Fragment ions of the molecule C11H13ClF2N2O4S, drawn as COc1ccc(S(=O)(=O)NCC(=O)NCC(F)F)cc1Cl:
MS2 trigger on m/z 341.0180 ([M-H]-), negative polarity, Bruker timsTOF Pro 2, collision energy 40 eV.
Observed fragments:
95.0260 ... 2;
111.0008 ... 92;
125.9878 ... 43;
140.9987 ... 29;
141.0111 ... 20;
141.9829 ... 36;
154.0053 ... 5;
180.9922 ... 3;
189.9495 ... 75;
204.9597 ... 27;
204.9732 ... 100;
217.9686 ... 42;
219.9842 ... 68;
321.0109 ... 6
Ion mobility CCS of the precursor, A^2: 173.8
